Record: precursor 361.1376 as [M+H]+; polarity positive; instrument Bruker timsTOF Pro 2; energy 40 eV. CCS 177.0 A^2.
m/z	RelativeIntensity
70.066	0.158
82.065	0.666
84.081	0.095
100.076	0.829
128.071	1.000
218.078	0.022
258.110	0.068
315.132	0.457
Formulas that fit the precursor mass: C16H19F3N2O4 (+1.8 ppm), C17H26FO3PS (-5.9 ppm), C13H23F3N2O4S (-7.6 ppm), C11H17F5N6O2 (-8.3 ppm); 97 CHNOPSFCl formulas within 10 ppm. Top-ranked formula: C16H19F3N2O4. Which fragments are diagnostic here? 70.066 = pyrrolinium (proline/pyrrolidine immonium). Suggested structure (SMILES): O=C(CN1CCCC1C(=O)O)NCCOc1ccc(C(F)(F)F)cc1. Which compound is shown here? 1-[({2-[4-(trifluoromethyl)phenoxy]ethyl}carbamoyl)methyl]pyrrolidine-2-carboxylic acid.
